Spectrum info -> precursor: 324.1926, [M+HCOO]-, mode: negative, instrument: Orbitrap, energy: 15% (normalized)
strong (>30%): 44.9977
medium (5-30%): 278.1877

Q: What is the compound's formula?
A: C15H25N3O2
Q: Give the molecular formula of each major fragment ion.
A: 278.1877 C15H24N3O2-
Q: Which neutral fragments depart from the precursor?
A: CH2O2 (formic acid from the adduct) to 278.1877
Q: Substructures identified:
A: amide, alcohol, pyrrolidine, pyrazole
Q: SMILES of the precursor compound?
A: CCC1CN(C(=O)CC(C)c2c(C)n[nH]c2C)CC1O
